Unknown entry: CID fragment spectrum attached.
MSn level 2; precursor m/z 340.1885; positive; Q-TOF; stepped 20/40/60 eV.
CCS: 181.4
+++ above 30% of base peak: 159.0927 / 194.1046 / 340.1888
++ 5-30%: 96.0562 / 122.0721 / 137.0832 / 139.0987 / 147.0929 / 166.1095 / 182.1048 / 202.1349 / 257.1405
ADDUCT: [M+H]+
FRAGMENTS: 257.1405 C14H17N4O+; 194.1046 C8H12N5O+; 182.1048 C7H12N5O+; 159.0927 C10H11N2+; 139.0987 C6H11N4+; 137.0832 C6H9N4+; 122.0721 C6H8N3+; 96.0562 C4H6N3+
FORMULA: C17H21N7O
GROUPS: amide, tertiary amine, benzene ring, imidazole
SMILES: Cc1nnc2n1CC(C(N)=O)N(CCc1nc3ccccc3n1C)C2
